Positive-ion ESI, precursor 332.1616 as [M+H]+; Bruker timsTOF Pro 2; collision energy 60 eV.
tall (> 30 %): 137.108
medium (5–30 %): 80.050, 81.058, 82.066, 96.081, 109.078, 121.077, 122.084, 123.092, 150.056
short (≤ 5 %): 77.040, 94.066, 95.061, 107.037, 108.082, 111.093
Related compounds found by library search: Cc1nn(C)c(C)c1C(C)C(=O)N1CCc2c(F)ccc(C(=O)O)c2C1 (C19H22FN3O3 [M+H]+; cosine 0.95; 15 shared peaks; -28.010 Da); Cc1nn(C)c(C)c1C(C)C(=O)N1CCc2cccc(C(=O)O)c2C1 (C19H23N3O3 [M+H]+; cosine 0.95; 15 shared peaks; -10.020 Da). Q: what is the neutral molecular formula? C17H21N3O4. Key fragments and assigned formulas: 137.108 C8H13N2+; 123.092 C7H11N2+; 122.084 C7H10N2+; 96.081 C6H10N+; 80.050 C5H6N+. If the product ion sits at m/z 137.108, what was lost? C9H9NO4. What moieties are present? carboxylic acid, amide, methoxy, benzene ring, pyrazole. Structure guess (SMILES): COc1cc(NC(=O)C(C)c2c(C)nn(C)c2C)ccc1C(=O)O. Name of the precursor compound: 2-methoxy-4-[2-(1,3,5-trimethyl-1H-pyrazol-4-yl)propanamido]benzoic acid.
